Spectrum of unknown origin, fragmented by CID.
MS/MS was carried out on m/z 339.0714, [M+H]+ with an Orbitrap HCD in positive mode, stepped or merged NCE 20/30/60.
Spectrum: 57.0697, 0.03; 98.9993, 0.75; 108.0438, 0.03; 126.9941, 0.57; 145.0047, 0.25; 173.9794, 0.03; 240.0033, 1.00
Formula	C13H14ClF3N2O3
Smiles	O1c2cc(Cl)ccc2OC1(NC(=O)NC(C)CC)C(F)(F)F
